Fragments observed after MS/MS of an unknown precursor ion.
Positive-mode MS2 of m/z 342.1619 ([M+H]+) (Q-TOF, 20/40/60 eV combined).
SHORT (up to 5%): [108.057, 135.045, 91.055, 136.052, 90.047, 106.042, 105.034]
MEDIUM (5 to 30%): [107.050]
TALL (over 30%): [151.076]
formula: C19H20FN3O2
smiles: COc1ccc(CNc2cnn(-c3ccccc3F)c2C)cc1OC
